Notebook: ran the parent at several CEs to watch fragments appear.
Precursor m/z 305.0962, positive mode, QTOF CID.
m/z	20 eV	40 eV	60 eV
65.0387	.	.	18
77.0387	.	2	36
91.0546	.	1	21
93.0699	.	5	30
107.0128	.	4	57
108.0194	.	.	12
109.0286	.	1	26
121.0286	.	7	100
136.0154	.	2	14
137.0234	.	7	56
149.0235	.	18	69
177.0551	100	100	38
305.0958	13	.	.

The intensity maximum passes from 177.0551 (C10H9O3+) at low energy to 121.0286 (C7H5O2+) at high energy.
Adduct	[M+H]+
Formula	C15H16N2O3S
Smiles	Cc1csc(CNC(=O)c2ccc3c(c2)OCCCO3)n1
Name	N-[(4-methyl-1,3-thiazol-2-yl)methyl]-3,4-dihydro-2H-1,5-benzodioxepine-7-carboxamide
